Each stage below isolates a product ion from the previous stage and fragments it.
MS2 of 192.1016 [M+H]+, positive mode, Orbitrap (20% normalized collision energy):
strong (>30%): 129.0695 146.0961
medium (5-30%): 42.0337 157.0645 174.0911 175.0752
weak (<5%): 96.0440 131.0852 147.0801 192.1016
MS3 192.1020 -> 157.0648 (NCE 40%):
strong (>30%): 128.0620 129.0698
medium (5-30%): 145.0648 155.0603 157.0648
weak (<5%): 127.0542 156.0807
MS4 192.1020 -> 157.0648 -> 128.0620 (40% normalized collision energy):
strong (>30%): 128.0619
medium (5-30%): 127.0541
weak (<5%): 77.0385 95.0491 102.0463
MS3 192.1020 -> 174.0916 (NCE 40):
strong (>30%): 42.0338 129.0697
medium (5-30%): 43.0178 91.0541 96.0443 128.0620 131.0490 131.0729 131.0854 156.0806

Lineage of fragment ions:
C11H14NO2+ -(H5NO)-> C11H9O+ -(CHO)-> C10H8+
C11H14NO2+ -(H2O)-> C11H12NO+
Give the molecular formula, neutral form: C11H13NO2
Identify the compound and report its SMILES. c1ccc(C2CC(N)(C(=O)O)C2)cc1
